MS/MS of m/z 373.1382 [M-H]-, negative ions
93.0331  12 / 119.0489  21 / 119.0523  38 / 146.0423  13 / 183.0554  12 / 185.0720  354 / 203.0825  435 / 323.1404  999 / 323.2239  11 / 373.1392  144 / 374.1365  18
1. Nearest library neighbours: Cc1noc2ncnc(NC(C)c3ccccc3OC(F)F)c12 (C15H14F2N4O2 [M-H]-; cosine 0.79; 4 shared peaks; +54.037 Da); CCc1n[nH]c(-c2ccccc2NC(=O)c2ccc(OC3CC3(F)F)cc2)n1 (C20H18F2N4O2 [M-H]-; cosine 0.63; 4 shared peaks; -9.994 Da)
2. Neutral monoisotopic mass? 374.1442
3. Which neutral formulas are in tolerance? C13H26ClF2N4O2P (+1.3 ppm), C20H20F2N2O3 (+3.4 ppm), C14H25ClF2N2O5 (+9.3 ppm); 102 CHNOPSFCl formulas within 10 ppm
4. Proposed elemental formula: C20H20F2N2O3
5. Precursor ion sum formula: C20H19F2N2O3-
6. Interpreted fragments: 323.1404 C19H19N2O3-; 203.0825 C11H11N2O2-; 185.0720 C11H9N2O-
7. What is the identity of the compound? N-{1-[2-(difluoromethoxy)phenyl]ethyl}-2-(2-oxopyrrolidin-1-yl)benzamide
8. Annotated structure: CC(NC(=O)c1ccccc1N1CCCC1=O)c1ccccc1OC(F)F
9. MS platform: Bruker timsTOF Pro 2
10. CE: stepped 20/40/60 eV
11. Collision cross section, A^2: 182.4
